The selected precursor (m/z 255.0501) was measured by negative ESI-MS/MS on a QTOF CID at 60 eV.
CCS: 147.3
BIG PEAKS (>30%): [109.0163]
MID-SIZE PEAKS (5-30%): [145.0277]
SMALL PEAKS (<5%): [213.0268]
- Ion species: [M-H]-
- Possible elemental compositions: C6H13ClN4O5 (-0.3 ppm), C10H7F3N4O (+0.7 ppm), C7H8F4N4O2 (-3.8 ppm), C10H10F2N4S (-8.0 ppm), C11H16Cl2F2 (-9.1 ppm); 27 CHNOPSFCl formulas within 10 ppm
- What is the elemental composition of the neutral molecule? C10H7F3N4O
- Formula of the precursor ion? C10H6F3N4O-
- If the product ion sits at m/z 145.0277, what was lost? C3H2N4O
- Structure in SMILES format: O=C(Nc1nnc[nH]1)c1cccc(C(F)(F)F)c1
